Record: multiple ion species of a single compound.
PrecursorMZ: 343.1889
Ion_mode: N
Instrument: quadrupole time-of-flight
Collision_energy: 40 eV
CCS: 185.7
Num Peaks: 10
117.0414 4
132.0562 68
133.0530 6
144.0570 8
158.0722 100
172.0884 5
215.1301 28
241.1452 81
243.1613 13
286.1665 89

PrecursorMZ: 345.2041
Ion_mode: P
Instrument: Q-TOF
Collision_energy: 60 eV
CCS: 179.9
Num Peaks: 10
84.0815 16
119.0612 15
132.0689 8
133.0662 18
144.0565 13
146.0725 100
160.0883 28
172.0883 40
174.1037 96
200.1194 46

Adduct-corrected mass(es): 344.1962 from 343.1889 as [M-H]-, 344.1968 from 345.2041 as [M+H]+.
1. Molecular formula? C17H24N6O2
2. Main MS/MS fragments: from the [M+H]+ precursor, 200.1194 C12H14N3+, 174.1037 C10H12N3+, 172.0883 C10H10N3+, 160.0883 C9H10N3+, 146.0725 C8H8N3+
3. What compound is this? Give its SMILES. CNC(=O)NC(=O)C(C)N1CCCN(c2nc3ccccc3[nH]2)CC1
